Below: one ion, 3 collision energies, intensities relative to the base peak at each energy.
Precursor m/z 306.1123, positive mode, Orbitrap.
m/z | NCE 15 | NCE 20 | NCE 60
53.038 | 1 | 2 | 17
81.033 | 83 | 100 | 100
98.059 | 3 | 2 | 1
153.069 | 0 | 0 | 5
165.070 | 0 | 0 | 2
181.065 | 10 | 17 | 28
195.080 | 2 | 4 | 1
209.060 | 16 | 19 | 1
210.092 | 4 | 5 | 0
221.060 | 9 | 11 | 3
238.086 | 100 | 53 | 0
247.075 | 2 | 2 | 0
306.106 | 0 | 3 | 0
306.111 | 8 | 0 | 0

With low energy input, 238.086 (C15H12NO2+) is the prominent product ion; with high energy input, 81.033 (C5H5O+) is.
ADDUCT: [M+H]+
FRAGMENTS: 238.086 C15H12NO2+; 221.060 C15H9O2+; 209.060 C14H9O2+; 181.065 C13H9O+; 81.033 C5H5O+; 53.038 C4H5+
FORMULA: C19H15NO3
SMILES: O=C(Cc1coc2ccc3ccccc3c12)NCc1ccco1
